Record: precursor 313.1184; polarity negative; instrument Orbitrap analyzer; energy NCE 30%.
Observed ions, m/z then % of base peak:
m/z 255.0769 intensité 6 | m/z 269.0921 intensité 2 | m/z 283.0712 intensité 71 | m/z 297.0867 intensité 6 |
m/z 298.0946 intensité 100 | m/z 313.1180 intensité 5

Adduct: [M-H]-
Formula: C17H18N2O4
Fragments: 298.0946 C16H14N2O4-; 297.0867 C16H13N2O4-; 283.0712 C15H11N2O4-
Neutral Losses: CH3 (a methyl radical) to 298.0946
Class: Organoheterocyclic compounds > Indoles and derivatives > Pyridoindoles
Groups: ester, methoxy, benzene ring, pyridine, indole
Smiles: CCc1c(C(=O)OC)ncc2[nH]c3cc(OC)c(OC)cc3c12
Name: DMCM
